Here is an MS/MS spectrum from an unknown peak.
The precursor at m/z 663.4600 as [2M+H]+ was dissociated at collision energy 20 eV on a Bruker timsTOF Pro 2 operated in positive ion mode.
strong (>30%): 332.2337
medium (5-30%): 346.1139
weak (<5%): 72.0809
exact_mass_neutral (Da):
331.2260
Formula, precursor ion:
C38H59N6O4+
MolecularFormula:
C19H29N3O2
Best-matching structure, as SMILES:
Cc1c(NC(C)C(C)C)cccc1C(=O)NCC(=O)N1CCCC1
